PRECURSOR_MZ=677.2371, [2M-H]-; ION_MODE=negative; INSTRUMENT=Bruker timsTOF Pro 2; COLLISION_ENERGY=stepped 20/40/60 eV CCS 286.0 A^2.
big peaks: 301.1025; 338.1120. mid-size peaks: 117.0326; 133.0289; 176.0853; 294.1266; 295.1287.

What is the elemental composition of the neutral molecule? C18H17N3O4
2D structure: O=C(O)c1cn[nH]c1C1CCCCN1C(=O)c1coc2ccccc12
